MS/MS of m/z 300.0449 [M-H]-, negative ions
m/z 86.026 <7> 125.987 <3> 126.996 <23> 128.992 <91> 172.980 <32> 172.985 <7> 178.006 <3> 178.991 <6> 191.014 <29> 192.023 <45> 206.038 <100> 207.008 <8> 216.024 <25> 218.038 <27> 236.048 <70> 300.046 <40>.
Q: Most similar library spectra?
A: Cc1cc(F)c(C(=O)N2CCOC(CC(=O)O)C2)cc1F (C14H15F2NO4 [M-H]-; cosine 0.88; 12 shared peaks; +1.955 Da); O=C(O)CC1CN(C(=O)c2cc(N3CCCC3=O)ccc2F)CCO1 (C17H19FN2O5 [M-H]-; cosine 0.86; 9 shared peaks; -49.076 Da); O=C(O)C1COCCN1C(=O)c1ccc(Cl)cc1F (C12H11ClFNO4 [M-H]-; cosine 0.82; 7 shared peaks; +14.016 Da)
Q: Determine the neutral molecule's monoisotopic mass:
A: 301.0517
Q: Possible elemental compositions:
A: C13H13ClFNO4 (+1.5 ppm), C9H14F2NO6P (-1.7 ppm), C10H15F3NO2PS (+2.8 ppm), C14H9ClFN5 (-2.9 ppm), C9H12ClN7OS (+3.1 ppm); 55 CHNOPSFCl formulas within 10 ppm
Q: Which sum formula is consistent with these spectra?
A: C13H13ClFNO4
Q: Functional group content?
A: carboxylic acid; amide; benzene ring; morpholine; aryl fluoride; aryl chloride
Q: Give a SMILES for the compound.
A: c1cc(F)c(C(=O)N2CCOC(CC(=O)O)C2)cc1Cl
Q: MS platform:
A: Bruker timsTOF Pro 2
Q: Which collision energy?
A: 20/40/60 eV combined
Q: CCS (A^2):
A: 166.8
